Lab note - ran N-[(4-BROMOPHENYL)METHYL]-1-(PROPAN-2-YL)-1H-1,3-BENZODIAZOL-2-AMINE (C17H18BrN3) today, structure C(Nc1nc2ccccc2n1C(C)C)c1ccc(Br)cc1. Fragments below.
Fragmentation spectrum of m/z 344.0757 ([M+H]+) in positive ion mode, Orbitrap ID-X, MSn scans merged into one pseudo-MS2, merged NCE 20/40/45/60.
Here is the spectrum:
w (0-5%)	51.023; 62.015; 79.042; 92.049
m (5-30%)	63.023; 64.031; 105.045; 106.052; 133.063 [C7H7N3+]; 207.079; 222.103 [C14H12N3+]; 302.029 [C14H13BrN3+]; 344.075 [C17H19BrN3+]
s (30-100%)	89.038 [C7H5+]; 90.046 [C7H6+]; 168.965 [C7H6Br+]
